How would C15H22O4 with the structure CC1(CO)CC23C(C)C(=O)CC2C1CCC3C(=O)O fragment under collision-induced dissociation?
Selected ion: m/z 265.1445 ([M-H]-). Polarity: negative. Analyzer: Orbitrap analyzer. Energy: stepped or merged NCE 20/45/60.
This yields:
- s 30-100%: 265.143
- m 5-30%: 191.143
